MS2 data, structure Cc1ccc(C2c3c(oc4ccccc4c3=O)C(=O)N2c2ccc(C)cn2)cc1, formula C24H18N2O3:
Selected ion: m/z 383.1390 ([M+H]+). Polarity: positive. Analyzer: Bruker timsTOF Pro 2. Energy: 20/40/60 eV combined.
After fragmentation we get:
| m/z (Th) | Intensity |
| ----- | ----- |
| 92.0507 | 0.136 |
| 135.0564 | 0.048 |
| 143.0613 | 0.023 |
| 171.0560 | 0.095 |
| 234.0708 | 0.021 |
| 235.1237 | 0.053 |
| 247.0775 | 0.031 |
| 248.0717 | 0.021 |
| 263.0833 | 0.591 |
| 291.0775 | 0.294 |
| 355.1453 | 0.054 |
| 383.1412 | 1.000 |
